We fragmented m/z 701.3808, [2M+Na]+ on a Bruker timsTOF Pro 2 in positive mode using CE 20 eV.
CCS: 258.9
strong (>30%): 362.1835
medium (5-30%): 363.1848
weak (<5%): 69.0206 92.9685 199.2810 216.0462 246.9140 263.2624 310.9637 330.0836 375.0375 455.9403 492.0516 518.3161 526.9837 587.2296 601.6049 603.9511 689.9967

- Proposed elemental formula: C20H25N3O2
- What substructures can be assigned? amide; alcohol; benzene ring; pyridine; piperidine
- Translate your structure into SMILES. O=C(NC1CCN(c2nc3ccccc3cc2CO)CC1)C1CCC1
